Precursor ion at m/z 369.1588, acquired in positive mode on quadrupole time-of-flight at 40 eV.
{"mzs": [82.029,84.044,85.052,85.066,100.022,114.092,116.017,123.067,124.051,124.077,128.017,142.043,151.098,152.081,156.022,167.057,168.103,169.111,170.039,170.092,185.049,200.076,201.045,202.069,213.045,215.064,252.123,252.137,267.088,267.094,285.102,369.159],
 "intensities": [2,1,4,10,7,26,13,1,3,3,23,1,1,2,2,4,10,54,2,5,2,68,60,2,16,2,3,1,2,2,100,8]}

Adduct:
[M+H]+
Determine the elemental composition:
C16H24N4O4S
Suggested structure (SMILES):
O=C1C(Sc2n[nH]c(=O)n2CC2CCCO2)CCN1C1CCOCC1
